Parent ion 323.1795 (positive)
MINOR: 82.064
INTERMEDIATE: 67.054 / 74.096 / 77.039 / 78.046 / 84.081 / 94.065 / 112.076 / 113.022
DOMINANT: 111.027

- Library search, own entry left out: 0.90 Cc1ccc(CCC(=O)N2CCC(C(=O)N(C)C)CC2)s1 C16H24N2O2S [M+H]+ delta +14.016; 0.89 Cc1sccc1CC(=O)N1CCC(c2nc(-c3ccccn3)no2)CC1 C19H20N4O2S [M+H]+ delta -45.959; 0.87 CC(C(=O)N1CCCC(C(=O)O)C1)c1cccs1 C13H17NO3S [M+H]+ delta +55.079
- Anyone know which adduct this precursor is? [M+H]+
- Give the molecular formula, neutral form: C17H26N2O2S
- Which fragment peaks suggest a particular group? 84.081 = tetrahydropyridinium (piperidine type)
- Putative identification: N,N-diethyl-1-[2-(5-methylthiophen-2-yl)acetyl]piperidine-4-carboxamide
- Assigned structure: CCN(CC)C(=O)C1CCN(C(=O)Cc2ccc(C)s2)CC1
- Instrument: Bruker timsTOF Pro 2
- Which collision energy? 60 eV
- Collision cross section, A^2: 177.8
